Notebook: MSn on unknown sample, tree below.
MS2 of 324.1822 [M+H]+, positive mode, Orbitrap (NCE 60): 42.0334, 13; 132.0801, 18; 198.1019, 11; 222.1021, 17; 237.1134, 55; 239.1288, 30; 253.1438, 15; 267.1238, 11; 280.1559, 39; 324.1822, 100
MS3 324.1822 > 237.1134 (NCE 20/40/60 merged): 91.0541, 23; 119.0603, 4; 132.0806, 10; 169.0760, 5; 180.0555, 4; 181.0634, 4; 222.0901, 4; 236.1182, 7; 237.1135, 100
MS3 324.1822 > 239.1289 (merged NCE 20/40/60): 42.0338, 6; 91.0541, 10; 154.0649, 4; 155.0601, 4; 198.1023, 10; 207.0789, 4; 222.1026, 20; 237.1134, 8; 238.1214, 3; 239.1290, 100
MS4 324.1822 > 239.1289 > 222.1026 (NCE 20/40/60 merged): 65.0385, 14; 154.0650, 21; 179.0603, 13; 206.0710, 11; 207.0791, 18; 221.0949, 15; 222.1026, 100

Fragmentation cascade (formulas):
C18H22N5O+ -(C4H9NO)-> C14H13N4+
C18H22N5O+ -(C4H7NO)-> C14H15N4+ -(H3N)-> C14H12N3+
Q: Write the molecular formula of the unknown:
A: C18H21N5O
Q: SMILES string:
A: C1CN(c2nnc(C)c3c(C)n(-c4ccc(C)cc4)nc23)CCO1
